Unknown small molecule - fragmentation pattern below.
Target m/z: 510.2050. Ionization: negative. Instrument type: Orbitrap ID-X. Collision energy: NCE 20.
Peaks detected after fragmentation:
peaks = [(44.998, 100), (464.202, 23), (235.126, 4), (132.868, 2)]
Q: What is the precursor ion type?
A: [M+HCOO]-
Q: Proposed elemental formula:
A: C26H28FN3O4
Q: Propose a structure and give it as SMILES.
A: Cc1ccc2c(c1)C(=O)N(CCCC(=O)N1CCC(C(=O)NCc3ccc(F)cc3)CC1)C2=O
